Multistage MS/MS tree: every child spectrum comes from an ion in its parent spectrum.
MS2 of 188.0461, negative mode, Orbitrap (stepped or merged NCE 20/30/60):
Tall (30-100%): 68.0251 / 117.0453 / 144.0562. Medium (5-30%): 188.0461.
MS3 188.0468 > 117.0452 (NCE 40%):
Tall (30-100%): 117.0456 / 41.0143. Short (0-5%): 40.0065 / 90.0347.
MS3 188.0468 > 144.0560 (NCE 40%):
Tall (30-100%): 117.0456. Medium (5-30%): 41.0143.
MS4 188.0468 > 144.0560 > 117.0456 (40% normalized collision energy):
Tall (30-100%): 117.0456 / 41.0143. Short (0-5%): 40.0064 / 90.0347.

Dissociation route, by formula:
C9H6N3O2- -(CO2)-> C8H6N3- -(CHN)-> C7H5N2-
1. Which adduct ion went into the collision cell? [M-H]-
2. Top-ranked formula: C9H7N3O2
3. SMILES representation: O=C(O)c1cccc(-n2cncn2)c1
